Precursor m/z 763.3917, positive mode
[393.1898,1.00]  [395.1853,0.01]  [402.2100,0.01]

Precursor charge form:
[2M+Na]+
Formula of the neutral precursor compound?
C20H26N4O3
The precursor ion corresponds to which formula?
C40H52N8NaO6+
Can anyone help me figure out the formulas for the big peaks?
393.1898 C20H26N4NaO3+
Instrument:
Bruker timsTOF Pro 2
Energy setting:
60 eV
Collision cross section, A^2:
280.0
